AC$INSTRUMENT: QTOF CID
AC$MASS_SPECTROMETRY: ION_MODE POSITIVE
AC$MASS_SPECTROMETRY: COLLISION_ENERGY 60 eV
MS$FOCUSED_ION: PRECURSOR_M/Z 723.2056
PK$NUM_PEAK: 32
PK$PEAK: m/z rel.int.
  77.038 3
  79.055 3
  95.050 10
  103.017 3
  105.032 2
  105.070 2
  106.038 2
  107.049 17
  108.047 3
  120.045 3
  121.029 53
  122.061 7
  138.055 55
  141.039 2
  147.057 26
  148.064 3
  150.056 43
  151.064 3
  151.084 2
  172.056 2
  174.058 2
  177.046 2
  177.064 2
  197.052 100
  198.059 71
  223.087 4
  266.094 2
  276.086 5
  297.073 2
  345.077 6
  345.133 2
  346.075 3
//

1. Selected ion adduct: [2M+H]+
2. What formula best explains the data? C16H13F2N5O3
3. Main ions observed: 138.055 C7H8NO2+, 121.029 C7H5O2+, 107.049 C7H7O+, 77.038 C6H5+
4. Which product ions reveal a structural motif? 77.038 = phenyl
5. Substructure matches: amide; benzene ring
6. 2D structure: NC(=O)c1ccc(OCc2nnnn2-c2ccc(OC(F)F)cc2)cc1
7. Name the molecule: 4-({1-[4-(difluoromethoxy)phenyl]-1H-1,2,3,4-tetrazol-5-yl}methoxy)benzamide
